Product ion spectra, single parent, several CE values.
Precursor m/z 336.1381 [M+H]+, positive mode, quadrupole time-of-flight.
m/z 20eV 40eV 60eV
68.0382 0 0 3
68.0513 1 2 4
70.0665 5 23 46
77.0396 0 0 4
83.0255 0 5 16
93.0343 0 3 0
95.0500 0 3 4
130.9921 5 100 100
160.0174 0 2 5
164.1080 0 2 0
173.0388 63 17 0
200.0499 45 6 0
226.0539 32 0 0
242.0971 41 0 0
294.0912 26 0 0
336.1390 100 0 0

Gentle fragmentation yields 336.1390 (C16H22N3O3S+) as the main ion, while stronger fragmentation makes 130.9921 (C3H3N2O2S+) the main ion.
Q: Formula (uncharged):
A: C16H21N3O3S
Q: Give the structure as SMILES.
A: CC(C)n1cc(S(=O)(=O)N2CCC(Oc3ccccc3)C2)cn1
